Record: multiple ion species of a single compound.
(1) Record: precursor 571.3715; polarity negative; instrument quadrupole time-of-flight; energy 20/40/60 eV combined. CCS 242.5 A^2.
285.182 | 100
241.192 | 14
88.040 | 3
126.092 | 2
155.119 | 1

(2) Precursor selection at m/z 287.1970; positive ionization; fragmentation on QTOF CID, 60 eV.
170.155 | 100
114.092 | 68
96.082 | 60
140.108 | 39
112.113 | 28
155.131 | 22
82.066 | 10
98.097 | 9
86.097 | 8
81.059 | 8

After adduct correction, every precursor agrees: 286.1894 from 571.3715 as [2M-H]-, 286.1897 from 287.1970 as [M+H]+.
1. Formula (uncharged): C14H26N2O4
2. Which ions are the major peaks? from the [M+H]+ precursor, 170.155 C10H20NO+; 140.108 C8H14NO+; 114.092 C6H12NO+; 112.113 C7H14N+; 96.082 C6H10N+
3. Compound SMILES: CC1CN(C(C(=O)N(C)CC(=O)O)C(C)C)CC(C)O1
